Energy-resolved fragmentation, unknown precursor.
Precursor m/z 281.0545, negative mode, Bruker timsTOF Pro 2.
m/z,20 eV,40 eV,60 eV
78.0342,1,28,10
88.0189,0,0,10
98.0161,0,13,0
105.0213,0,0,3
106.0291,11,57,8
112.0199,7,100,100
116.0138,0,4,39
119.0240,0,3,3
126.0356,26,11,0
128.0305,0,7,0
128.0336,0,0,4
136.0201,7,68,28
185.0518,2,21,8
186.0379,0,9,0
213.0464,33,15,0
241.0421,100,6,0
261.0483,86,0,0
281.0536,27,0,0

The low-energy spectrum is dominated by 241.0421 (C13H6FN2O2-), the high-energy spectrum by 112.0199 (C5H3FNO-).
Question: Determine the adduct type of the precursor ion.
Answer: [M-H]-
Question: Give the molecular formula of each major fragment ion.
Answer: 261.0483 C13H7F2N2O2-; 241.0421 C13H6FN2O2-; 213.0464 C12H6FN2O-; 136.0201 C7H3FNO-; 126.0356 C6H5FNO-; 116.0138 C7H2NO-; 112.0199 C5H3FNO-; 106.0291 C6H4NO-
Question: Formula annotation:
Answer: C13H9F3N2O2
Question: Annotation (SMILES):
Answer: O=C(Cn1cc(F)ccc1=O)Nc1ccc(F)cc1F
